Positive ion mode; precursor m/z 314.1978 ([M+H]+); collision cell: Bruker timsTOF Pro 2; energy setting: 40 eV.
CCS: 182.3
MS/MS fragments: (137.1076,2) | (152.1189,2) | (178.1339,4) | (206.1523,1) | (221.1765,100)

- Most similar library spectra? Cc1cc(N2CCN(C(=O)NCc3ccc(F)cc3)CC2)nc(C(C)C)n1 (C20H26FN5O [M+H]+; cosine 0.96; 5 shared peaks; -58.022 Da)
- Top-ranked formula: C17H23N5O
- Structure, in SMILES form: Cc1cc(N2CCN(C(=O)c3ccc[nH]3)CC2)nc(C(C)C)n1
